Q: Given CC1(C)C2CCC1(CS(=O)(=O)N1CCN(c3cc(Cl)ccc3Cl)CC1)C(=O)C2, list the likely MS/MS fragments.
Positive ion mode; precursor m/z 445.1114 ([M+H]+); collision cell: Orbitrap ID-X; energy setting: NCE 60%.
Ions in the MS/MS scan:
67.054 188 C5H7+
81.069 477 C6H9+
93.069 292 C7H9+
107.085 284 C8H11+
109.101 999 C8H13+
123.116 242 C9H15+
133.101 144 C10H13+
144.080 103 C10H10N+
